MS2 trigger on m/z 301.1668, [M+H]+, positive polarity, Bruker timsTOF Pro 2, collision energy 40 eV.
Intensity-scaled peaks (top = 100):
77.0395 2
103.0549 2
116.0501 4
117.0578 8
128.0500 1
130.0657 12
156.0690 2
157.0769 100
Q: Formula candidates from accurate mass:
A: C9H20N10S (+0.7 ppm), C13H21FN4O3 (-0.8 ppm), C16H20N4O2 (+3.0 ppm), C13H24N4O2S (-8.2 ppm); 25 CHNOPSFCl formulas within 10 ppm
Q: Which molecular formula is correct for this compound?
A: C16H20N4O2
Q: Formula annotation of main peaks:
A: 157.0769 C10H9N2+
Q: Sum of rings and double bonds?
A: 9
Q: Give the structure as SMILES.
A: c1(CN2CCOC(C)C2C(N)=O)ccn(-c2ccccc2)n1
